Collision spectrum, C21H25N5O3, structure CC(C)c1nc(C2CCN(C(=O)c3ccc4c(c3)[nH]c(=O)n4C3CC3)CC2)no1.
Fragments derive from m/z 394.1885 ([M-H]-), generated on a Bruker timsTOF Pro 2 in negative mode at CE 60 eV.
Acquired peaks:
#m/z (Th), rel_int, label
111.0565, 100, C5H7N2O-
132.0322, 8, 
144.0324, 15, 
145.0409, 12, C8H5N2O-
172.0641, 28, 
200.0471, 27, C10H6N3O2-
228.0784, 14, C12H10N3O2-
241.0859, 10, 
253.1093, 8, 
254.0942, 16, C14H12N3O2-
268.0965, 10, 
281.1057, 12, 
Collision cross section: 213.6
